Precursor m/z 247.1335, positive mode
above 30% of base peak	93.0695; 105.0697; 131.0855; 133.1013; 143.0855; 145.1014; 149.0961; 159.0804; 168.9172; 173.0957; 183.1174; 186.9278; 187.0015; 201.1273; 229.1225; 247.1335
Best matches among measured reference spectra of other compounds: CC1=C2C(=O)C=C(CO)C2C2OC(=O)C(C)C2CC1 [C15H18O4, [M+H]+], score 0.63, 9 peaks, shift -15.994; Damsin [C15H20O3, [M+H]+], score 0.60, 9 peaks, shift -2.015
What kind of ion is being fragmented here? [M+H-H2O]+
What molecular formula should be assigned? C15H20O4
NEUTRAL_LOSSES: H2O (water) to 229.1225, CH2O2 (formic acid (or H2O + CO)) to 201.1273
Compound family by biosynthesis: Terpenoids / Sesquiterpenoids
SMILES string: C=C1C(=O)OCC1CC=C(C)CC1CC(C)C(=O)O1
So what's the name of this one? (4R)-3-methylidene-4-[(E)-3-methyl-4-(4-methyl-5-oxooxolan-2-yl)but-2-enyl]oxolan-2-one
Instrument: Orbitrap ID-X
CE: NCE 30%
